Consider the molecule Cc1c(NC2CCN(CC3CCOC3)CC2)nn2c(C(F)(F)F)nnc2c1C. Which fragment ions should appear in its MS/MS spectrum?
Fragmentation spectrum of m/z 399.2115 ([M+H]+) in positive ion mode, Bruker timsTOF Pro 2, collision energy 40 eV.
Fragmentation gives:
tall [above 30% of base peak]: m/z 98.0968 [C6H12N+]
medium [5-30%]: m/z 399.2114 [C18H26F3N6O+],284.1122 [C12H13F3N5+],70.0653 [C4H8N+]
short [below 5%]: m/z 168.1383 [C10H18NO+],96.0810 [C6H10N+],83.0491 [C5H7O+]
